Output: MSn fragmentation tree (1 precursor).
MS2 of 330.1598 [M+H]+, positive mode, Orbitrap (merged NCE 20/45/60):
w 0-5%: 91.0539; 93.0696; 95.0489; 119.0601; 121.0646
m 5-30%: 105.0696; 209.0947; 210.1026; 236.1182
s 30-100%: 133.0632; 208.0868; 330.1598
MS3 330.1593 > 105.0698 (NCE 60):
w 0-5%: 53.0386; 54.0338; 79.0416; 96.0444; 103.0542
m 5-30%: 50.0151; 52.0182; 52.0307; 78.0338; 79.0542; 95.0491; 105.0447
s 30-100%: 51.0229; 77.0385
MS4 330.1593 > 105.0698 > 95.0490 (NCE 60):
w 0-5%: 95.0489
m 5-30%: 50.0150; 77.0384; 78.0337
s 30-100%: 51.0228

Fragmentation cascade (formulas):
C21H20N3O+ -(C13H11N3O)-> C8H9+
FORMULA: C21H19N3O
SMILES: c1ccc(Nc2nc3ccccc3n2CCOc2ccccc2)cc1
